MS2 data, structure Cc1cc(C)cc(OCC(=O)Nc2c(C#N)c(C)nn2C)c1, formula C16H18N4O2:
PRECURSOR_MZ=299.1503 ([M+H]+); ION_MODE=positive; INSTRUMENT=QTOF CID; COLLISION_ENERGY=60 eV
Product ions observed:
strong (over 30%) | 77.0398 [C6H5+] 79.0551 [C6H7+] 103.0552 [C8H7+] 105.0707 [C8H9+] 120.0566 [C6H6N3+] 121.0626 135.0675 [C6H7N4+]
medium (5 to 30%) | 149.0830 [C7H9N4+]
CCS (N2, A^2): 178.3
